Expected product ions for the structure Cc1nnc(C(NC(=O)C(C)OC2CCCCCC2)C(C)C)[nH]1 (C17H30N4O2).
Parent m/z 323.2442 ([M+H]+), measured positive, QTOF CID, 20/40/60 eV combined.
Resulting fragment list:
strong (>30%): 138.103 227.151
medium (5-30%): 96.056 155.130 323.245 110.072
weak (<5%): 97.064 123.079
